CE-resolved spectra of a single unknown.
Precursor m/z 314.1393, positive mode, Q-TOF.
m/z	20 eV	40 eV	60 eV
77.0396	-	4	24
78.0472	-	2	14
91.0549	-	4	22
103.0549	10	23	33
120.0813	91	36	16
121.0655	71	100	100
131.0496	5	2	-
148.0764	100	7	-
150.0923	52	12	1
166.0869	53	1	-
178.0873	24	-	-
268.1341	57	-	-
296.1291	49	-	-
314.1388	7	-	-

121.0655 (C8H9O+) becomes the base peak at high energy, while 148.0764 (C9H10NO+) holds that role at low energy.
Question: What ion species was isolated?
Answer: [M+H]+
Question: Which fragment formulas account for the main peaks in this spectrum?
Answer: 296.1291 C18H18NO3+; 268.1341 C17H18NO2+; 178.0873 C10H12NO2+; 166.0869 C9H12NO2+; 150.0923 C9H12NO+; 148.0764 C9H10NO+; 121.0655 C8H9O+; 120.0813 C8H10N+
Question: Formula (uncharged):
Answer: C18H19NO4
Question: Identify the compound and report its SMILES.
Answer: COc1ccc(CC(=O)NCC(C(=O)O)c2ccccc2)cc1
